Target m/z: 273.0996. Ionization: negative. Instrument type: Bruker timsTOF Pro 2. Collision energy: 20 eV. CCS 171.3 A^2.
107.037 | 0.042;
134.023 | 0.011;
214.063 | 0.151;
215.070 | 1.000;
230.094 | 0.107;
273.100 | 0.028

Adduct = [M-H]-
Candidate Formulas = C13H14N4O3 (+1.0 ppm), C8H17F3N4OS (-2.3 ppm), C13H22O2S2 (+2.8 ppm), C11H11FN8 (-8.0 ppm), C13H14F4N2 (-8.9 ppm); 27 CHNOPSFCl formulas within 10 ppm
Formula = C13H14N4O3
Fragments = 230.094 C12H12N3O2-; 214.063 C11H8N3O2-
Smiles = Cn1cc(C(=O)Nc2ccc(OCC(N)=O)cc2)cn1
